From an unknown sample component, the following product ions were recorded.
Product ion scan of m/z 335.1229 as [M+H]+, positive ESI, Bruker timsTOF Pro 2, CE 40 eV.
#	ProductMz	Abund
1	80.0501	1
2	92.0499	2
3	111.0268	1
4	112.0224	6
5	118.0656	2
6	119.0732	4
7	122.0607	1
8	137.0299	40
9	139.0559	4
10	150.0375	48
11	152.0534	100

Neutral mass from [M+H]+: 335.1229 - 1.0073 = 334.1156 Da.
Of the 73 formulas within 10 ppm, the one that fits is C17H19FN2O2S (+1.5 ppm, RDBE 9).
The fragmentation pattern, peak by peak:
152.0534 C8H10NS+, loss of C9H10FNO2
150.0375 C8H8NS+, loss of C9H12FNO2
139.0559 C8H8FO+, loss of C9H12N2OS
137.0299 C7H7NS+, loss of C10H13FNO2
119.0732 C8H9N+, loss of C9H11FNO2S
Structure: COc1ccc(CC(=O)NC(c2nc(C)cs2)C2CC2)cc1F (C17H19FN2O2S).
